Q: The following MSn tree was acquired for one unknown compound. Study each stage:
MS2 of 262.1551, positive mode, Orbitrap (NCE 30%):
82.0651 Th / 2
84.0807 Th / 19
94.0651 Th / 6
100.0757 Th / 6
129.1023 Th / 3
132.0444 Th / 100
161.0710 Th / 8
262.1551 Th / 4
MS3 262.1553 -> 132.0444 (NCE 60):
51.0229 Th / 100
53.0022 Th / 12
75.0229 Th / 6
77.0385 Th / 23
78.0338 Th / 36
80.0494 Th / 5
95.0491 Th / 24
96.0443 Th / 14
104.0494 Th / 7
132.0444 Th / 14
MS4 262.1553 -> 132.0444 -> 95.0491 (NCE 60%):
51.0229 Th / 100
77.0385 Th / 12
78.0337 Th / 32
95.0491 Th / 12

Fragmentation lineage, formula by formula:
C14H20N3O2+ -(C6H14N2O)-> C8H6NO+
Q: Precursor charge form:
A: [M+H]+
Q: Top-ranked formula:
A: C14H19N3O2
Q: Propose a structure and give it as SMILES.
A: CN1CCC(O)(CNCc2cc3cnccc3o2)C1
